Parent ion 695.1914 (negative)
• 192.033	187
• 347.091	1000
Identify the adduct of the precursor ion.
[2M-H]-
What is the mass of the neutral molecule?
348.0989
Determine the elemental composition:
C16H17ClN4O3
Give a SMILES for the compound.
C(=O)(O)C1CCCCN1C(=O)c1nc(C)n(-c2ccc(Cl)cc2)n1
Instrument:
Bruker timsTOF Pro 2
Collision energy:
40 eV
CCS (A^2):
247.5
